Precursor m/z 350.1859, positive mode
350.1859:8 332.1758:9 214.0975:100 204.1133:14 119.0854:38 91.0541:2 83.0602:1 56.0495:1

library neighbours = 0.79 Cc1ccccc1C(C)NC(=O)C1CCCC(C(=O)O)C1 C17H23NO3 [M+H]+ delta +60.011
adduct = [M+H]+
candidate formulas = C13H24F5N3O2 (-0.7 ppm), C13H27N5O4S (+0.7 ppm), C21H23N3O2 (-1.2 ppm); 19 CHNOPSFCl formulas within 5 ppm
formula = C21H23N3O2
fragments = 332.1758 C21H22N3O+; 214.0975 C12H12N3O+; 204.1133 C11H14N3O+; 119.0854 C9H11+
groups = amide, benzene ring, pyrazole
smiles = Cc1c(NC(=O)C(C)(C)c2ccccc2)c(=O)n(-c2ccccc2)n1C
name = N-(1,5-dimethyl-3-oxo-2-phenyl-2,3-dihydro-1H-pyrazol-4-yl)-2-methyl-2-phenylpropanamide
instrument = Orbitrap ID-X
collision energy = 30% (normalized)
